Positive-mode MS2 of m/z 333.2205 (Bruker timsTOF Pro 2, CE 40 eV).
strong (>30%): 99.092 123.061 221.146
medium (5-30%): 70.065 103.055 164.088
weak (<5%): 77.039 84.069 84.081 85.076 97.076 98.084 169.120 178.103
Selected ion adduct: [M+H]+
Anyone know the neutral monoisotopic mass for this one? 332.2125
m/z 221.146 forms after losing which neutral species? C4H8N4
What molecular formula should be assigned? C17H25FN6
RDBE: 8
Structural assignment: CC(c1cccc(F)c1)N1CCN(Cc2nnnn2C(C)C)CC1
Compound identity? 1-[1-(3-fluorophenyl)ethyl]-4-{[1-(propan-2-yl)-1H-1,2,3,4-tetrazol-5-yl]methyl}piperazine
